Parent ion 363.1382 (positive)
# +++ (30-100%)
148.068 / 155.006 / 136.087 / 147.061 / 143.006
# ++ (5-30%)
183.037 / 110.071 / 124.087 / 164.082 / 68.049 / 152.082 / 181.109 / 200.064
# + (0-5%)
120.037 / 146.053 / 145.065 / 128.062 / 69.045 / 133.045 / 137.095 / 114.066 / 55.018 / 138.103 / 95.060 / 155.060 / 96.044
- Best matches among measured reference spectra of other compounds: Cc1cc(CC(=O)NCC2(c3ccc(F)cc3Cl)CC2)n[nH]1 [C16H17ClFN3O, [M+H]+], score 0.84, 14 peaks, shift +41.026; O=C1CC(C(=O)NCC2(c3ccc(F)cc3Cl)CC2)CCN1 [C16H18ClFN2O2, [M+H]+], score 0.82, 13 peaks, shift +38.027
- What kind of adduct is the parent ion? [M+H]+
- Proposed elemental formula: C18H20ClFN4O
- DBE: 10
- Proposed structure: Cc1nnc2n1CC(C(=O)NCC1(c3ccc(F)cc3Cl)CC1)CC2
- Which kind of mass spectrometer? Orbitrap ID-X
- Which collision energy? NCE 60
